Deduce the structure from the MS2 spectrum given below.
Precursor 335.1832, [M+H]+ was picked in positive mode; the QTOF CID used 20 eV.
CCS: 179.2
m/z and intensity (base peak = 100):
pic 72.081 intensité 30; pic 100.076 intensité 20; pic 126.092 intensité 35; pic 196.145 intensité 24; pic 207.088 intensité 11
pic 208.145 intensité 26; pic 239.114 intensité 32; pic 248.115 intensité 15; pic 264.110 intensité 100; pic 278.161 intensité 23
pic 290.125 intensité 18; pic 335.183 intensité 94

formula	C15H22N6O3
smiles	CCN1CCOC(CNC(=O)c2nonc2C)C1c1ccnn1C
name	N-{[(2S,3S)-4-ethyl-3-(1-methyl-1H-pyrazol-5-yl)morpholin-2-yl]methyl}-4-methyl-1,2,5-oxadiazole-3-carboxamide
